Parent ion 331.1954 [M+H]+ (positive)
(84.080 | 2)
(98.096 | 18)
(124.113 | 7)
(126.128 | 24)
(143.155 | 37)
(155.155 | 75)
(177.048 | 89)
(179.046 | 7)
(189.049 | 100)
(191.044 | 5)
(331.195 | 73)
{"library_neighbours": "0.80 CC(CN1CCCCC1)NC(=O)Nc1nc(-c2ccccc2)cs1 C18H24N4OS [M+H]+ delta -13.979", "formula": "C18H26N4S", "diagnostic_ions": "84.080 = tetrahydropyridinium (piperidine type)", "smiles": "CC(C)N1CCC(NCCc2nc(-c3ccccn3)cs2)CC1", "instrument": "Bruker timsTOF Pro 2", "collision_energy": "20 eV", "ccs": "172.0"}
